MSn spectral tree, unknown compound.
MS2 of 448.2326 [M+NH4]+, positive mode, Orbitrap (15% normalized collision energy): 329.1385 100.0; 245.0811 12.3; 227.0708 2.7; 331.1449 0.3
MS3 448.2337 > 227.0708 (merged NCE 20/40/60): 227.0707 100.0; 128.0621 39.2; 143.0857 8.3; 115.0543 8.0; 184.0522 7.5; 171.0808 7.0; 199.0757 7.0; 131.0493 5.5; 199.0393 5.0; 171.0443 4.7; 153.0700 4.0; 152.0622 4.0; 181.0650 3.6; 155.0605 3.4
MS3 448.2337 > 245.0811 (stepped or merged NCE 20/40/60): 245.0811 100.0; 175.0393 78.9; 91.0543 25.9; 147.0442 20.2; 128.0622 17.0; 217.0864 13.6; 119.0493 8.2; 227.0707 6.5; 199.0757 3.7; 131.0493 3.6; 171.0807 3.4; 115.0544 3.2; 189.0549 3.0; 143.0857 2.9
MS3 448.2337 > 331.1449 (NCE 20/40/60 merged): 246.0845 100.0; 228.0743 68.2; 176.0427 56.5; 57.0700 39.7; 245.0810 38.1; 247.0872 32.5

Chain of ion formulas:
C24H34NO7+ -(C10H23NO4)-> C14H11O3+
C24H34NO7+ -(C10H21NO3)-> C14H13O4+
formula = C24H30O7
class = Coumarins and derivatives / Pyranocoumarins
smiles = CC(C)CC(=O)OC1c2c(ccc3ccc(=O)oc23)OC(C)(C)C1OC(=O)CC(C)C
reported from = Glehnia littoralis
